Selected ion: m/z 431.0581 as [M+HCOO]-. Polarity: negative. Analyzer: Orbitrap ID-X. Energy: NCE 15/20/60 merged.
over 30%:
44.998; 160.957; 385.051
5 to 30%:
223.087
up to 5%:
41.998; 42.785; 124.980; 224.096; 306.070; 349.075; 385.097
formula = C20H16Cl2N2O2
smiles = O=C(NCc1ccccn1)c1ccc(COc2cc(Cl)ccc2Cl)cc1
